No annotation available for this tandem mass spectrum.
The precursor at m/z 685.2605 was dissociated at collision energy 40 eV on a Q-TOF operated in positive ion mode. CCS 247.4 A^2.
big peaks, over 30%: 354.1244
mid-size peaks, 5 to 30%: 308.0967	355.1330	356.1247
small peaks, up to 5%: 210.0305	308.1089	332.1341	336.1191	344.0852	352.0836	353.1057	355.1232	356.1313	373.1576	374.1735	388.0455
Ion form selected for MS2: [2M+Na]+. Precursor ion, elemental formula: C34H42N6NaO4S2+. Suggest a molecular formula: C17H21N3O2S. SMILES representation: C(c1ccccc1)c1nnc(N2CCOC(C3CCCO3)C2)s1. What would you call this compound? 4-(5-benzyl-1,3,4-thiadiazol-2-yl)-2-(oxolan-2-yl)morpholine.
